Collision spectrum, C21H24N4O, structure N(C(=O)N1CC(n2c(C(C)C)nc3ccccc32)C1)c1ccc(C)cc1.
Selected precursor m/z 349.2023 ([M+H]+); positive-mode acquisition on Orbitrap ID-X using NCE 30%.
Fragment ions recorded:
m/z = 349.2021 | abundance = 457 | label = C21H25N4O+ / m/z = 216.1494 | abundance = 23 | label = C13H18N3+ / m/z = 187.1230 | abundance = 72 | label = C12H15N2+ / m/z = 161.1072 | abundance = 975 | label = C10H13N2+ / m/z = 56.0494 | abundance = 1000 | label = C3H6N+
